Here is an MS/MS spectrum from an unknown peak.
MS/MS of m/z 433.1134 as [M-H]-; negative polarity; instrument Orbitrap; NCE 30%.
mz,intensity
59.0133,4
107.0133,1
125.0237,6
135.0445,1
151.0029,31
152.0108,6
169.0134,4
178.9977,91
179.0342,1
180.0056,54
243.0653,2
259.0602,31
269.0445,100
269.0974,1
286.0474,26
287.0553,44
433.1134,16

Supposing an [M-H]- ion, M works out to 433.1134 + 1.0073 = 434.1207 Da.
Candidate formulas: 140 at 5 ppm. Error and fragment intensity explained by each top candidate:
C15H15FN10O5 -1.0 ppm, 94%
C21H22O10 -1.4 ppm, 100%
C13H25F2N4O6PS +1.4 ppm, 100%
C17H18F4N4O5 -1.5 ppm, 94%
Fragment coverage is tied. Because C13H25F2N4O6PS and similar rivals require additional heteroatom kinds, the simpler C21H22O10 is chosen (-1.4 ppm; RDBE 11).
Here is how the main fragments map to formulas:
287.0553 C15H11O6-, loss of an anhydro-deoxyhexose (C6H10O4)
286.0474 C15H10O6-, loss of C6H11O4
269.0445 C15H9O5-, loss of C6H12O5
259.0602 C14H11O5-, loss of C7H10O5
180.0056 C8H4O5-, loss of C13H17O5
178.9977 C8H3O5-, loss of C13H18O5
151.0029 C7H3O4-, loss of C14H18O6
Structural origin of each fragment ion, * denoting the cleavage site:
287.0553 *OC1C(=O)c2c(O)cc(O)cc2OC1c1ccc(O)cc1
286.0474 *OC1C(=O)c2c(O)cc(O)cc2OC1c1ccc(O)cc1
269.0445 *C1C(=O)c2c(O)cc(O)cc2OC1c1ccc(O)cc1
259.0602 *C(=O)c1c(O)cc(O)cc1OC(*)c1ccc(O)cc1
Likely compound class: Flavonoids / Flavonoid glycosides
The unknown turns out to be Isoengeletin; its formula is C21H22O10 and its SMILES is CC1OC(OC2C(=O)c3c(O)cc(O)cc3OC2c2ccc(O)cc2)C(O)C(O)C1O.
